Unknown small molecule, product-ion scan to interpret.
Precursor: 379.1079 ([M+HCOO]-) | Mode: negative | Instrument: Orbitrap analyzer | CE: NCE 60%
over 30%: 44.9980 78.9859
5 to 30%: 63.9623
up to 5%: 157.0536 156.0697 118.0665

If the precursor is [M+HCOO]-, then M = 379.1079 - 44.9982 = 334.1097 Da.
Of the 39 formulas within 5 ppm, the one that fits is C15H18N4O3S (-0.8 ppm, RDBE 9).
What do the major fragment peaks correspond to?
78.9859 CH3O2S-, loss of C15H16N4O3
63.9623 O2S-, loss of C16H19N4O3
Structural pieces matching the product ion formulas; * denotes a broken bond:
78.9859 *S(C)(=O)=O
Output: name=1-(3-methanesulfonylpyrrolidin-1-yl)-2-(4-phenyl-1H-1,2,3-triazol-1-yl)ethan-1-one; formula=C15H18N4O3S; smiles=CS(=O)(=O)C1CCN(C(=O)Cn2cc(-c3ccccc3)nn2)C1
Stereoisomers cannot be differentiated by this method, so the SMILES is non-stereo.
